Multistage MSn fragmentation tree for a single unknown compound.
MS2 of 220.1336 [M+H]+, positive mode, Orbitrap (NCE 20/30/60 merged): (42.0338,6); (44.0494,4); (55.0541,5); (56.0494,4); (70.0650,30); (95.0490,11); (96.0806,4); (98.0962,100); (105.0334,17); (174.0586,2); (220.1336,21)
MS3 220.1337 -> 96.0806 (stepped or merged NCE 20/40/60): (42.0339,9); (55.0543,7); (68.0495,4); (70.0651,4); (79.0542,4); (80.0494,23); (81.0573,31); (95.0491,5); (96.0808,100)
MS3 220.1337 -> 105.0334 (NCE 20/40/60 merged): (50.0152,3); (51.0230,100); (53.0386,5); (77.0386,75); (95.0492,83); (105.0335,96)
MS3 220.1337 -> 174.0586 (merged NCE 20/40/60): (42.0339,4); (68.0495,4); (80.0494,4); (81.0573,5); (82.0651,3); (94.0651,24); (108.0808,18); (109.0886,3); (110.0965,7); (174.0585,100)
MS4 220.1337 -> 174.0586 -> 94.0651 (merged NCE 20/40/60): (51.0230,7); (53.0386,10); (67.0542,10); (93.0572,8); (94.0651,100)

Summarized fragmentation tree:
C13H18NO2+ -(C7H8O2)-> C6H10N+
C13H18NO2+ -(C6H13NO)-> C7H5O+
Formula: C13H17NO2
Smiles: C(=O)(OCC1CCCN1C)c1ccccc1
Name: (S)-UFR2709
